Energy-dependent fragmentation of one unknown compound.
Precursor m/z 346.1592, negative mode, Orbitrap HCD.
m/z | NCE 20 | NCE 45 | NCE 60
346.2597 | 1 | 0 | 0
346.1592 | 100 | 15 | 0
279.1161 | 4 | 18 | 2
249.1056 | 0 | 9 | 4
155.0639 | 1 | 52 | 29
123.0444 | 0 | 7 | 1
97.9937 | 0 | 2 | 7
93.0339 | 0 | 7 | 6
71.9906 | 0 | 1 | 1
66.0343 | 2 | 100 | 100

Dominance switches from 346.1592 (C18H24N3O2S-) to 66.0343 (C4H4N-) across the collision energy range.
{"adduct": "[M-H]-", "fragments": "279.1161 C14H19N2O2S-, 66.0343 C4H4N-", "formula": "C18H25N3O2S", "smiles": "CC(C)(C)c1csc(NC(=O)CC2(n3cccc3)CCOCC2)n1"}
